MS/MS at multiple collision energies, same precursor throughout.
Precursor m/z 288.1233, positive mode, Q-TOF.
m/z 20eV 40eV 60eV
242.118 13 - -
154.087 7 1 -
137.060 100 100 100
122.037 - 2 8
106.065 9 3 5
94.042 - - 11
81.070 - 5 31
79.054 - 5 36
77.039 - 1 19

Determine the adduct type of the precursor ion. [M+H]+. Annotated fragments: 242.118 C15H16NO2+; 137.060 C8H9O2+; 94.042 C6H6O+; 81.070 C6H9+; 79.054 C6H7+; 77.039 C6H5+. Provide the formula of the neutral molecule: C16H17NO4. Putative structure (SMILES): CCc1oc(C(=O)NC(C(=O)O)c2ccccc2)cc1C.
